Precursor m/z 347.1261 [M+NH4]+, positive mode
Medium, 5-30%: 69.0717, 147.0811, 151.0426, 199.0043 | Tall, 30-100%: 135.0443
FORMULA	C14H19NO6S
GROUPS	carboxylic acid, sulfonamide, benzene ring
SMILES	CCC(C)C(NS(=O)(=O)c1cc2c(cc1C)OCO2)C(=O)O
NAME	3-methyl-2-(6-methyl-1,3-dioxaindane-5-sulfonamido)pentanoic acid
INSTRUMENT	Bruker timsTOF Pro 2
COLLISION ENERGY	40 eV
CCS	257.7
